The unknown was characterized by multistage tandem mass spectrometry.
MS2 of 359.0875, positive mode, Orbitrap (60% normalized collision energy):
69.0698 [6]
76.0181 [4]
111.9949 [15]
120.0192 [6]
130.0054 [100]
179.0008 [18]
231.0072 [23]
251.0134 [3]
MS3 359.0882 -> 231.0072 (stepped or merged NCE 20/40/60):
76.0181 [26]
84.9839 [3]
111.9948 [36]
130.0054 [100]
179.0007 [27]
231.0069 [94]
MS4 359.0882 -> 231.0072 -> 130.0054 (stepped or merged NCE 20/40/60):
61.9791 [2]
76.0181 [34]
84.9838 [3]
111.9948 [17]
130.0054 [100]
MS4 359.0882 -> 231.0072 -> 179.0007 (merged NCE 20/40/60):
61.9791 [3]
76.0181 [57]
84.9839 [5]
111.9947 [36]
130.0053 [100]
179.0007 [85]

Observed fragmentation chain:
C15H15ClF3N4O+ -(C5H11F3)-> C10H4ClN4O+ -(C2N2)-> C8H4ClN2O+
Precursor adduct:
[M+H]+
Which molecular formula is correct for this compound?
C15H14ClF3N4O
SMILES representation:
O=C(NC1CCCC1)c1cnn(-c2ncccc2Cl)c1C(F)(F)F
